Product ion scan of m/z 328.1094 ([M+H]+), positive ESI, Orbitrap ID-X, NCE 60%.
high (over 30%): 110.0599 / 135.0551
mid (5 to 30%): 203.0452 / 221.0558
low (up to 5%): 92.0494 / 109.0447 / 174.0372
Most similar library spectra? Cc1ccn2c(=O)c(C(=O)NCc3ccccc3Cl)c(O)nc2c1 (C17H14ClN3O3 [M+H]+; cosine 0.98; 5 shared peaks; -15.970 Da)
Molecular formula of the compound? C17H14FN3O3
Determine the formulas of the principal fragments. 203.0452 C10H7N2O3+; 135.0551 C7H7N2O+; 109.0447 C7H6F+
Assigned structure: Cc1cccn2c(=O)c(C(=O)NCc3ccc(F)cc3)c(O)nc12
